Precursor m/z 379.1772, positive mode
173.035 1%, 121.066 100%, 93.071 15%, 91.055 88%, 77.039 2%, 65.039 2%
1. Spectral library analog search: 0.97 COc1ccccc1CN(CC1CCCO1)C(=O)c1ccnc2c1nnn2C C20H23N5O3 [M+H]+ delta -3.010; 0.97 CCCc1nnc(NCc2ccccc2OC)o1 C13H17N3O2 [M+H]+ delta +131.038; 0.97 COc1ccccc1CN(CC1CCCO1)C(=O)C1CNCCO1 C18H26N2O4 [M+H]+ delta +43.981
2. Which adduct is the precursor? [M+H]+
3. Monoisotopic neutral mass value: 378.1692
4. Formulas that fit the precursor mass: C21H22N4O3 (+1.9 ppm), C15H23N8O2P (+4.7 ppm), C15H27ClN4O5 (+7.7 ppm); 88 CHNOPSFCl formulas within 10 ppm
5. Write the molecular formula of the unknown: C21H22N4O3
6. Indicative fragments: 91.055 = benzyl/tropylium
7. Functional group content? amide, methoxy, tertiary amine, benzene ring, piperazine
8. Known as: 1-[(2-methoxyphenyl)methyl]-4-[3-(1,3,4-oxadiazol-2-yl)benzoyl]piperazine
9. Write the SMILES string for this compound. COc1ccccc1CN1CCN(C(=O)c2cccc(-c3nnco3)c2)CC1
10. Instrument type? Bruker timsTOF Pro 2
11. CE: 40 eV
12. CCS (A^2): 195.0
